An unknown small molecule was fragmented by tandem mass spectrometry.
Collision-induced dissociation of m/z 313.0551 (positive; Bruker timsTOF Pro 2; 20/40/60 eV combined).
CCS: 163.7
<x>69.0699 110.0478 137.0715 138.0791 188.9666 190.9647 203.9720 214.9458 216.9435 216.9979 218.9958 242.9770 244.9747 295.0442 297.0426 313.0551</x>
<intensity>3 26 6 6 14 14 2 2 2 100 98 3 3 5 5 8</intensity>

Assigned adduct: [M+H]+. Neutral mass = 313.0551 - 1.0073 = 312.0478 Da.
Elemental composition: C13H17BrN2O2, +1.5 ppm, RDBE 6.
Reading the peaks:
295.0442 C13H16BrN2O+, loss of water (H2O)
242.9770 C8H8BrN2O2+, loss of C5H10
216.9979 C7H10BrN2O+, loss of C6H8O
188.9666 C5H6BrN2O+, loss of C8H12O
138.0791 C7H10N2O+, loss of C6H8BrO
137.0715 C7H9N2O+, loss of C6H9BrO
69.0699 C5H9+, loss of C8H9BrN2O2
Bond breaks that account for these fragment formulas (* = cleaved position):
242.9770 *C(=O)Nc1cn(CC)cc(Br)c1=O
216.9979 *Nc1cn(CC)cc(Br)c1=O
188.9666 *Nc1cn(*)cc(Br)c1=O
138.0791 *Nc1cn(CC)cc(*)c1=O
Verdict: N-(5-bromo-1-ethyl-4-oxo-1,4-dihydropyridin-3-yl)-2-cyclopropylpropanamide, formula C13H17BrN2O2, SMILES CCn1cc(Br)c(=O)c(NC(=O)C(C)C2CC2)c1.
